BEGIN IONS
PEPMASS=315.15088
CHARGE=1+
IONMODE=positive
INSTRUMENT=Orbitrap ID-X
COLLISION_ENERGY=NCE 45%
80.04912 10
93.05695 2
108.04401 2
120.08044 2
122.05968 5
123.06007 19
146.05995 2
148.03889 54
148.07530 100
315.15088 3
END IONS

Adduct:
[M+H]+
Candidate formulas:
C9H21F2N6O2P (+1.4 ppm), C12H27ClN2O3S (+1.6 ppm), C18H19FN2O2 (+1.7 ppm); 21 CHNOPSFCl formulas within 5 ppm
Based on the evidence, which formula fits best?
C18H19FN2O2
Structural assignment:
Cc1ccc(CNC(=O)C2CCOC2c2ccncc2)cc1F
